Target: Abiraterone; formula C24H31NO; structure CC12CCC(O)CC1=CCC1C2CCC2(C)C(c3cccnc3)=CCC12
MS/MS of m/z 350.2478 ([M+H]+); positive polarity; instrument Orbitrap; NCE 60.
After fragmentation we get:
MAJOR, above 30% of base peak: 156.0806 [C11H10N+], 157.0885 [C11H11N+], 158.0963 [C11H12N+], 170.0964 [C12H12N+], 334.2165 [C23H28NO+], 350.2477 [C24H32NO+] | MODERATE, 5-30%: 143.0729 [C10H9N+], 144.0806 [C10H10N+], 153.0698 [C12H9+], 172.1121 [C12H14N+], 196.1119 [C14H14N+], 197.1197 [C14H15N+], 210.1276 [C15H16N+], 279.1981 [C20H25N+], 302.1904 [C22H24N+], 320.2011 [C22H26NO+]
